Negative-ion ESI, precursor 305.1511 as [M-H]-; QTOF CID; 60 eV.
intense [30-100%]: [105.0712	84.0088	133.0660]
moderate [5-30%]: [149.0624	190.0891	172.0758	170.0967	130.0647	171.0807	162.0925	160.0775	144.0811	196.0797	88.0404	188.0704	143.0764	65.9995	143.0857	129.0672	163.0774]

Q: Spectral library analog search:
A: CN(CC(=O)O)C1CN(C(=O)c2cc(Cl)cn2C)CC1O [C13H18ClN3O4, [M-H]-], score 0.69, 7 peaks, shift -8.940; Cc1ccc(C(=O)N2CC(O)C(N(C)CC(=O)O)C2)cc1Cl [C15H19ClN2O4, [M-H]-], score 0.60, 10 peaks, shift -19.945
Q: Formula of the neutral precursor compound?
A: C16H22N2O4
Q: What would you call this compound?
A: 2-{[(4R)-1-(3,4-dimethylbenzoyl)-4-hydroxypyrrolidin-3-yl](methyl)amino}acetic acid
Q: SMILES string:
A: Cc1ccc(C(=O)N2CC(O)C(N(C)CC(=O)O)C2)cc1C
